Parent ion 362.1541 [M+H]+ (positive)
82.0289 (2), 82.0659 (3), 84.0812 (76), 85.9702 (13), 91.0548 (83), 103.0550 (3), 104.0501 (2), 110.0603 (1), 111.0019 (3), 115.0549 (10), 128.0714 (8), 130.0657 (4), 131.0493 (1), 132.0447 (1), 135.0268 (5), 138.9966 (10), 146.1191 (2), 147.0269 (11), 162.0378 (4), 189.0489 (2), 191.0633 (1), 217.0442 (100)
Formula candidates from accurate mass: C13H26F3N3OS2 (-0.3 ppm), C11H23N9OS2 (+0.3 ppm), C18H23N3O3S (+2.2 ppm), C11H23F3N5O3P (-6.2 ppm), C13H28ClNO8 (-9.7 ppm); 77 CHNOPSFCl formulas within 10 ppm
Formula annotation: C18H23N3O3S
Write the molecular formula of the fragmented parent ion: C18H24N3O3S+
Give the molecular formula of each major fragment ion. 217.0442 C11H9N2OS+; 138.9966 C5H3N2OS+; 128.0714 C6H10NO2+; 91.0548 C7H7+; 84.0812 C5H10N+
Do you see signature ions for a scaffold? 91.0548 = benzyl/tropylium, 84.0812 = tetrahydropyridinium (piperidine type)
What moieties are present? alcohol, urea, benzene ring, piperidine, thiazole
Give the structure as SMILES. O=C(Nc1ncc(Cc2ccccc2)s1)N1CCCC(OCCO)C1
Instrument: Bruker timsTOF Pro 2
Which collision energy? 60 eV
CCS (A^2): 186.2
